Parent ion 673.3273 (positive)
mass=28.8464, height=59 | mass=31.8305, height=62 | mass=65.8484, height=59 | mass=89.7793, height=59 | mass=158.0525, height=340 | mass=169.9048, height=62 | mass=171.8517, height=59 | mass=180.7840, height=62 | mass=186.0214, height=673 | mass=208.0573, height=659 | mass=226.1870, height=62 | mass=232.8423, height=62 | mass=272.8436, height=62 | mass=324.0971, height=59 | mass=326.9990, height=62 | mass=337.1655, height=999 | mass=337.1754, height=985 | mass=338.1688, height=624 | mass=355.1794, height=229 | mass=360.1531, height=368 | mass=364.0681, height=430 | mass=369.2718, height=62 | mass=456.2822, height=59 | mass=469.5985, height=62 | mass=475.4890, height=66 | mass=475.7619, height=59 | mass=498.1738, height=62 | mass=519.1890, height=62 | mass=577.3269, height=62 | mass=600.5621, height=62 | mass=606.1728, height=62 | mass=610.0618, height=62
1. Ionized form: [2M+H]+
2. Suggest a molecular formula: C18H25ClN2O2
3. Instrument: Bruker timsTOF Pro 2
4. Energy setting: stepped 20/40/60 eV
5. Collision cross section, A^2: 246.1
